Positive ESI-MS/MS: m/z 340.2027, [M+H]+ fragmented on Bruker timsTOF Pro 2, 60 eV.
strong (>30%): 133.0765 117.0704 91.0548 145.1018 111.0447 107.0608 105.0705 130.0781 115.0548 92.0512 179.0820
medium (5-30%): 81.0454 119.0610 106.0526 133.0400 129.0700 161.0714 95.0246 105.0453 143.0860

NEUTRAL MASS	339.1947
PRECURSOR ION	C20H26N3O2+
FRAGMENTS	145.1018 C11H13+, 133.0765 C8H9N2+, 117.0704 C9H9+, 111.0447 C6H7O2+, 91.0548 C7H7+
FORMULA	C20H25N3O2
SMILES	CC1(C)CN(C(=O)C2CCCOC2c2ncc[nH]2)Cc2ccccc21
